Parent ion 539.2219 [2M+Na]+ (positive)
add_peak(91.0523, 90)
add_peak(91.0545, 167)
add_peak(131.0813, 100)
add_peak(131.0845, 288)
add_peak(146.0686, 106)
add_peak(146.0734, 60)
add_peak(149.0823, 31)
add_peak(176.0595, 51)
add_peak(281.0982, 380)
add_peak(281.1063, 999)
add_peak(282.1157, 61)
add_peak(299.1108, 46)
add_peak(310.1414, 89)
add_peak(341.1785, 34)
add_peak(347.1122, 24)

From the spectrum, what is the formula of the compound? C15H15FN2O
What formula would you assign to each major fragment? 281.1063 C15H15FN2NaO+
List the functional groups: amide; benzene ring; pyridine; aryl fluoride
Proposed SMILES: c1(C(=O)N(C)CC2CC2)cc(F)cc2cccnc12
Name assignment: N-(cyclopropylmethyl)-6-fluoro-N-methylquinoline-8-carboxamide
Which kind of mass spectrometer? Bruker timsTOF Pro 2
CE: 60 eV
Collision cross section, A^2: 224.8
